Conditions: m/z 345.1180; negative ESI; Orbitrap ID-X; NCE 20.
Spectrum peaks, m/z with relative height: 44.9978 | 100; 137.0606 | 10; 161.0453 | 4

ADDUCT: [M+HCOO]-
FORMULA: C14H20O7
FRAGMENTS: 161.0453 C6H9O5-; 137.0606 C8H9O2-; 44.9978 CHO2-
RDBE: 5
CLASS: Carbohydrates and carbohydrate conjugates
NP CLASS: Shikimates and Phenylpropanoids > Phenylethanoids (C6-C2)
GROUPS: alcohol; glycoside; benzene ring
NAME: Icariside D2
SMILES: OCCc1ccc(OC2OC(CO)C(O)C(O)C2O)cc1
REPORTED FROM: Rhodiola crenulata
